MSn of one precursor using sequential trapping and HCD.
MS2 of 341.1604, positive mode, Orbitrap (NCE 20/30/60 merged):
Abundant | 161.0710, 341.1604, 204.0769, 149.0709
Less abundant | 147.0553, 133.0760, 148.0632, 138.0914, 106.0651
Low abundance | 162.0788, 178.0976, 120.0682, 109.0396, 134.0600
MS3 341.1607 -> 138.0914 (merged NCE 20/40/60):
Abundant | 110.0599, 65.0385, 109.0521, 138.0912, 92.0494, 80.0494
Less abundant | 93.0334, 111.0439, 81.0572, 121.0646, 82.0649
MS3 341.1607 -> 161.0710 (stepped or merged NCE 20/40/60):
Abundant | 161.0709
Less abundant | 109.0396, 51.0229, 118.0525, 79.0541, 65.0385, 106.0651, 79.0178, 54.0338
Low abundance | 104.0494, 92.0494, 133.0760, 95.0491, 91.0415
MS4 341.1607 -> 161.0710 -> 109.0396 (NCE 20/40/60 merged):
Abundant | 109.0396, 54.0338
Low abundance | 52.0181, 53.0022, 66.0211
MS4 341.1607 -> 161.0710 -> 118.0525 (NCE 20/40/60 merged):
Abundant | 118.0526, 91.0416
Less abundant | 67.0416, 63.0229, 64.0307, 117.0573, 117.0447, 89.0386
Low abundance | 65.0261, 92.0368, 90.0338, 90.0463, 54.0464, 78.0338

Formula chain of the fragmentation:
C18H21N4O3+ -(C10H9N3O2)-> C8H12NO+
C18H21N4O3+ -(C9H12N2O2)-> C9H9N2O+ -(C4H4)-> C5H5N2O+
C18H21N4O3+ -(C9H12N2O2)-> C9H9N2O+ -(C2H3O)-> C7H6N2+
Adduct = [M+H]+
Formula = C18H20N4O3
Smiles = CCOc1ccccc1NC(=O)NCc1ccc(-c2ccnn2C)o1
